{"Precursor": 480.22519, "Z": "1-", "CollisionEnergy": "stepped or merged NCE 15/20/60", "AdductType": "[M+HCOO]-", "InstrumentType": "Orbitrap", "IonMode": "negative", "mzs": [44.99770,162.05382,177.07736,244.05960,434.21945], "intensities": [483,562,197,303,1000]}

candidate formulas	C24H29N5O3 (-0.1 ppm), C19H38ClN5S2 (+2.9 ppm), C21H36ClF2N3S (-3.8 ppm), C22H34N3O4P (-3.9 ppm); 47 CHNOPSFCl formulas within 5 ppm
formula	C24H29N5O3
fragments	434.21945 C24H28N5O3-
smiles	Cn1c(=O)n(C)c2nc(NC(=O)CCC(=O)N3CCC(C)(c4ccccc4)CC3)ccc21
